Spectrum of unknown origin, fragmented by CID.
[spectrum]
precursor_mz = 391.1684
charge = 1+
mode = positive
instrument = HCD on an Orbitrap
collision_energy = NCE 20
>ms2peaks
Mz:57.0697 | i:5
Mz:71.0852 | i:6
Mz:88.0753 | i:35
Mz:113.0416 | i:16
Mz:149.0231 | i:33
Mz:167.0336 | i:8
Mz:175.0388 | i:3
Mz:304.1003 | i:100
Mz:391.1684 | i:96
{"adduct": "[M+H]+", "neutral_mass": "390.1613", "fragments": "304.1003 C16H18NO3S+; 175.0388 C10H7O3+; 113.0416 C6H9S+; 88.0753 C4H10NO+; 57.0697 C4H9+", "formula": "C20H26N2O4S", "smiles": "COc1cccc2cc(C(=O)NCC3(N4CCOCC4)CCSCC3)oc12"}
